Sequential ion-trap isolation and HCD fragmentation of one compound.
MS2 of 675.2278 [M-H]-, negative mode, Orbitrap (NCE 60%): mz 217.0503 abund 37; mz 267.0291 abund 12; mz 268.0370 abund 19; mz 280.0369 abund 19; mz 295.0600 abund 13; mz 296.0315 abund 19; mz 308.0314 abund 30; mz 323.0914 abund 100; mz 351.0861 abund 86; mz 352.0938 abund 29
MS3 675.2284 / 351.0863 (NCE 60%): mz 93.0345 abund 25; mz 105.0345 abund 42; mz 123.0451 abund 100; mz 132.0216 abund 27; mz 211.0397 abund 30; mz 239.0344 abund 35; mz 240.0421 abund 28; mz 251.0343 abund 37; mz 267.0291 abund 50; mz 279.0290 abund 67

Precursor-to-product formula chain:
C33H39O15-, minus C13H24O9 gives C20H15O6-
formula	C33H40O15
smiles	O1C(CO)C(O)C(O)C(O)C1OC1C(Oc2c(-c3ccc(OC)cc3)oc3c(CC=C(C)C)c(O)cc(O)c3c2=O)OC(C)C(O)C1O
name	Sagittatoside A
